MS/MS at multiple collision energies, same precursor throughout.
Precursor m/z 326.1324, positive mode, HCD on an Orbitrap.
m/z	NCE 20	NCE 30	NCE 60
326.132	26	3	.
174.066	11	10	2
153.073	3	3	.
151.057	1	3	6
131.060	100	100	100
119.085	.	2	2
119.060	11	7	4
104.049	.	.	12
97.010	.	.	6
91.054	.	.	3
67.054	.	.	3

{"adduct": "[M+H]+", "formula": "C18H19N3OS", "smiles": "C1CCC(C(=O)NCc2cnn3ccccc23)(c2cccs2)C1"}
